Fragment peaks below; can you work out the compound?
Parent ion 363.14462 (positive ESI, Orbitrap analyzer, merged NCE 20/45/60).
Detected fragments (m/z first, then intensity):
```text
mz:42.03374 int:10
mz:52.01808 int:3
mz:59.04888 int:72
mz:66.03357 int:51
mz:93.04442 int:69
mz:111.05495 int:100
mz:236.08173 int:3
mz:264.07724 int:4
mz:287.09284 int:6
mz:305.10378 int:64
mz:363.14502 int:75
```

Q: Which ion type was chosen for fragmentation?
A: [M]+
Q: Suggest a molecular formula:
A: C20H19N4O3+
Q: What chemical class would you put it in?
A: Naphthalenes
Q: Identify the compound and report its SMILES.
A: COCCn1c2c([n+](Cc3cnccn3)c1C)C(=O)c1ccccc1C2=O
Q: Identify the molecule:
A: Sepantronium
